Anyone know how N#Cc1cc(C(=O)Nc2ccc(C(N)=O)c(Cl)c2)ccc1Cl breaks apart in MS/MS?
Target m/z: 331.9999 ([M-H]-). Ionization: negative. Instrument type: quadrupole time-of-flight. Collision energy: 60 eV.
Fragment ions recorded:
above 30% of base peak: 135.9956 [C7H3ClN-] | 5-30%: 100.0185 [C7H2N-],135.9892,151.9911 [C7H3ClNO-],141.0099 [C8HN2O-],74.0031
Ion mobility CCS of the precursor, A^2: 174.1
